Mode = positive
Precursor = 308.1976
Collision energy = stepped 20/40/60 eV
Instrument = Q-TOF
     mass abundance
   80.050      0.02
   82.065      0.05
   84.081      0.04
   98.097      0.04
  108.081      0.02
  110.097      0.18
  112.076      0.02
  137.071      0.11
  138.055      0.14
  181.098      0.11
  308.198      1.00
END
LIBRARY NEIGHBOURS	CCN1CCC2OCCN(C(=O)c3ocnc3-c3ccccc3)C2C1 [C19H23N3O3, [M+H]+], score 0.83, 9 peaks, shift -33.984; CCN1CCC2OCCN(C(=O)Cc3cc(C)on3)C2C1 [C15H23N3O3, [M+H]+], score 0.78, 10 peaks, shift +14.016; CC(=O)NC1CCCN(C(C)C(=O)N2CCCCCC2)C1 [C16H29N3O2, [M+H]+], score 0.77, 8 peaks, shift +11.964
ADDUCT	[M+H]+
NEUTRAL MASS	307.1896
FORMULA	C16H25N3O3
FRAGMENTS	181.098 C9H13N2O2+; 138.055 C7H8NO2+; 110.097 C7H12N+
SMILES	CCCc1cc(C(=O)N2CCOC3CCN(CC)CC32)no1
